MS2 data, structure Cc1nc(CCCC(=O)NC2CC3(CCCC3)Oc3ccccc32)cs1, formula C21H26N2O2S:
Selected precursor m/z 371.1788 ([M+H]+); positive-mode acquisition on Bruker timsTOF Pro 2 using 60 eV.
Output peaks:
strong (>30%): 107.0498 [C7H7O+] 145.0653 [C10H9O+]
medium (5-30%): 77.0394 [C6H5+] 79.0551 [C6H7+] 91.0550 [C7H7+] 105.0703 [C8H9+] 115.0548 [C9H7+] 117.0705 [C9H9+] 119.0496 [C8H7O+] 127.0548 [C10H7+] 131.0496 [C9H7O+] 133.0653 [C9H9O+] 140.0535 [C7H10NS+]
weak (<5%): 112.0221 [C5H6NS+] 121.0654 [C8H9O+] 159.0810 [C11H11O+]
Ion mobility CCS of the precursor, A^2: 196.0
